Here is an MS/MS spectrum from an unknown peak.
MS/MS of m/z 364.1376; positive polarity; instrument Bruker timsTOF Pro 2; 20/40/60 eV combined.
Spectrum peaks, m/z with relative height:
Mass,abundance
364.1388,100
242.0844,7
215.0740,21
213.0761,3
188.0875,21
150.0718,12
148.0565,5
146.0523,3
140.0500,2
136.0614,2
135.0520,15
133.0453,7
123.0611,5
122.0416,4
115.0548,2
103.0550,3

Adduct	[M+H]+
Neutral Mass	363.1296
Precursor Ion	C20H16F2N5+
Fragments	215.0740 C11H8FN4+, 150.0718 C9H9FN+, 135.0520 C5H5N5+
Formula	C20H15F2N5
Rdbe	15
Groups	benzene ring; aryl fluoride
Smiles	c12c(F)cccc1CN(c1ccc3nnc(-c4ccccc4F)n3n1)CC2
